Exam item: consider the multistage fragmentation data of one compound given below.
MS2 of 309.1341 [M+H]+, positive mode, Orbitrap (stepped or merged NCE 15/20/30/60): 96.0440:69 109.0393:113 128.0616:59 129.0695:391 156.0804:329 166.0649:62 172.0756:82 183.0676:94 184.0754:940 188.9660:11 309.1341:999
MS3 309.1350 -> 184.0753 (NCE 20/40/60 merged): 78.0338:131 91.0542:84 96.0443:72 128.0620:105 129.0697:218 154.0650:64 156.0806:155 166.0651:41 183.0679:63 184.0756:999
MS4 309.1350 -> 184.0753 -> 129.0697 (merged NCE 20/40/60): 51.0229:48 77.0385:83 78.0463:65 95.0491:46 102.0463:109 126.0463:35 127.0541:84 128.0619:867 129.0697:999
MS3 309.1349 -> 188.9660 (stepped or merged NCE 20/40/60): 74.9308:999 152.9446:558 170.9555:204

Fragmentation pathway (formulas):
C17H17N4O2+ -(C5H7N3O)-> C12H10NO+ -(C2HNO)-> C10H9+
What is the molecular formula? C17H16N4O2
Identified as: 1-METHYL-N-[(2-PHENOXYPYRIDIN-3-YL)METHYL]-1H-PYRAZOLE-5-CARBOXAMIDE
Candidate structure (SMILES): Cn1nccc1C(=O)NCc1cccnc1Oc1ccccc1
